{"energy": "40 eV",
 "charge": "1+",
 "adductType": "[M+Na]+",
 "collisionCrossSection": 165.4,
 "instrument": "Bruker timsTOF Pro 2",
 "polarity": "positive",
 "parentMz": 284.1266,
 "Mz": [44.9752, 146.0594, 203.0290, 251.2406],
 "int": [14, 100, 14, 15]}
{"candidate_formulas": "C15H19NO3 (+3.4 ppm), C13H21F2NS (+4.2 ppm), C10H19F4NO2 (+8.4 ppm), C8H16FN7O2 (+9.3 ppm), C12H23NO3S (-9.5 ppm); 10 CHNOPSFCl formulas within 10 ppm", "formula": "C15H19NO3", "fragments": "146.0594 C9H8NO+", "smiles": "C(C(=O)O)N(C(=O)Cc1ccc(C)cc1)C1CCC1"}
